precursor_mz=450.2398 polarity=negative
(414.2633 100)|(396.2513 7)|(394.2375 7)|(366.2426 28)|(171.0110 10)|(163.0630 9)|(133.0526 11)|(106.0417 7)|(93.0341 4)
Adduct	[M+Cl]-
Candidate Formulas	C26H38FNS (-1.2 ppm), C13H37N9O4S (+3.6 ppm), C25H37NO4 (-4.5 ppm); 18 CHNOPSFCl formulas within 5 ppm
Formula	C25H37NO4
Precursor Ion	C25H37ClNO4-
Class	Benzenoids > Benzene and substituted derivatives > Benzyl alcohols
Smiles	OCc1cc(C(O)CNCCCCCCOCCCCc2ccccc2)ccc1O
Name	salmeterol
Instrument	Orbitrap ID-X
Collision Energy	NCE 15/20/60 merged
